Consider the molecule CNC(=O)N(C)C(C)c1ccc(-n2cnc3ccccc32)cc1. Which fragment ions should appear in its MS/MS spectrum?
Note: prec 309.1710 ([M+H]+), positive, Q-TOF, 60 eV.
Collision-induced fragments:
short, <5%: 193.077 [C13H9N2+]. medium, 5-30%: 92.051 119.072 194.085 [C13H10N2+] 195.092 [C13H11N2+] 206.085 [C14H10N2+]. tall, >30%: 221.108 [C15H13N2+] 222.104.
Collision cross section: 182.3
